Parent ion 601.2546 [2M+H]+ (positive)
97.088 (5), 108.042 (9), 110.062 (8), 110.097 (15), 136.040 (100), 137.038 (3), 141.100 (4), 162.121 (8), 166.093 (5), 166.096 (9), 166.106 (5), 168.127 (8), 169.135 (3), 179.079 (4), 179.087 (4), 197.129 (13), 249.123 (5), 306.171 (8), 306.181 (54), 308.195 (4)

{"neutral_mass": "300.1222", "formula": "C15H16N4O3", "groups": "amide, pyridine, pyrimidine", "smiles": "c12c(ncn(C)c1=O)CN(C(=O)c1c(C)ccnc1O)CC2", "instrument": "Bruker timsTOF Pro 2", "collision_energy": "60 eV"}
